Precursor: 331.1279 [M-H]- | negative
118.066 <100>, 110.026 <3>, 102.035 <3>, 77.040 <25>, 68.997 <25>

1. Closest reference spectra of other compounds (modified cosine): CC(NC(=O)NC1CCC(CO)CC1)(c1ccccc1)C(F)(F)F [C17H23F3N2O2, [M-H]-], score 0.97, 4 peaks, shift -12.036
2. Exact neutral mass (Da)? 332.1348
3. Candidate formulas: C15H19F3N2O3 (+1.2 ppm), C13H24N4O2S2 (+3.3 ppm), C15H25ClN2O2S (+8.0 ppm); 61 CHNOPSFCl formulas within 10 ppm
4. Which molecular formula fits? C15H19F3N2O3
5. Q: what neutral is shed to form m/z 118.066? C7H10F3NO3
6. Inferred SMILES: COC1COCC1NC(=O)NC(C)(c1ccccc1)C(F)(F)F
7. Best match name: rac-3-[(3R,4S)-4-methoxyoxolan-3-yl]-1-(1,1,1-trifluoro-2-phenylpropan-2-yl)urea
8. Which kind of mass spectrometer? Bruker timsTOF Pro 2
9. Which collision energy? 40 eV
10. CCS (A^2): 171.4
